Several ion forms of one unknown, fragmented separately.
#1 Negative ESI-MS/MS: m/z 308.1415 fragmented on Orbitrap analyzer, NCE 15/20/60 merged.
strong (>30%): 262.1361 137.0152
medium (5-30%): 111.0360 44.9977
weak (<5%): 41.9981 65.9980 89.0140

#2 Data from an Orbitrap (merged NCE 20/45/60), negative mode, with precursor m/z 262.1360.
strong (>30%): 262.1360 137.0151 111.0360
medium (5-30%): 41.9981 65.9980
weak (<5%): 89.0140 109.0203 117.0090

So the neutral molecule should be 263.1433 from 308.1415 as [M+HCOO]-; 263.1433 from 262.1360 as [M-H]-.
- Identify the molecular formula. C14H18FN3O
- Fragmentation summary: from the [M+HCOO]- precursor, 262.1361 C14H17FN3O-, 137.0152 C6H2FN2O-, 111.0360 C5H4FN2-
- Deduced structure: O=C(Nc1ccc(F)nc1)N1CC2CCCC(C2)C1
